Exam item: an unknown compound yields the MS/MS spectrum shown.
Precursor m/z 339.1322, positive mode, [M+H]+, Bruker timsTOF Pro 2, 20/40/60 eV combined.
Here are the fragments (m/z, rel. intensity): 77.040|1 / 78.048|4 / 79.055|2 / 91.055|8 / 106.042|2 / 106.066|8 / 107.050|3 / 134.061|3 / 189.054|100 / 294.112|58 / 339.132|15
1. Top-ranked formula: C17H17F3N2O2
2. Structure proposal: NC(=O)C(NCc1cccc(OCC(F)(F)F)c1)c1ccccc1
3. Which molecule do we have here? 2-phenyl-2-({[3-(2,2,2-trifluoroethoxy)phenyl]methyl}amino)acetamide
